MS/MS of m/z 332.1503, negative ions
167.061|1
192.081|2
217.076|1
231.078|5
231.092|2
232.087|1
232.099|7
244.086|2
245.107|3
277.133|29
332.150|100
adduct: [M-H]-
neutral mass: 333.1590
candidate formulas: C9H25FN5O5P (-0.5 ppm), C10H25ClFN5O4 (-1.0 ppm), C19H19N5O (-4.2 ppm), C11H20FN7O4 (+4.5 ppm); 19 CHNOPSFCl formulas within 5 ppm
formula: C19H19N5O
rdbe: 13
smiles: c1ccccc1-c1nnn2c1nc(NCCCOC)c1ccccc12
instrument: Orbitrap ID-X, MSn scans merged into one pseudo-MS2
collision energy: stepped or merged NCE 20/30/40/60
